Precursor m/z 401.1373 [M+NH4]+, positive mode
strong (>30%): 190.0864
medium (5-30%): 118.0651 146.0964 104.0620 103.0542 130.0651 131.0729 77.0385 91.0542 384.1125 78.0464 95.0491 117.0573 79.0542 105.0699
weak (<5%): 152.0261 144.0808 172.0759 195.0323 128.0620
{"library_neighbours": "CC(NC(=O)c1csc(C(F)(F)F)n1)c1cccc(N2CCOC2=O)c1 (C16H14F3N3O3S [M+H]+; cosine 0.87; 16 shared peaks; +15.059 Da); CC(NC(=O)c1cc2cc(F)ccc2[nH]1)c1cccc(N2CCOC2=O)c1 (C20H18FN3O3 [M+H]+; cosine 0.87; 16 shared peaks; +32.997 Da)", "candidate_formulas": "C20H18ClN3O3 (-0.5 ppm), C19H10FN9 (-2.2 ppm), C18H17N5O3S (-4.5 ppm); 66 CHNOPSFCl formulas within 5 ppm", "formula": "C20H18ClN3O3", "groups": "amide; carbamate; benzene ring; indole; aryl chloride", "smiles": "CC(NC(=O)c1cc2cc(Cl)ccc2[nH]1)c1cccc(N2CCOC2=O)c1", "instrument": "Orbitrap ID-X, MSn scans merged into one pseudo-MS2", "collision_energy": "merged NCE 15/20/40/60"}
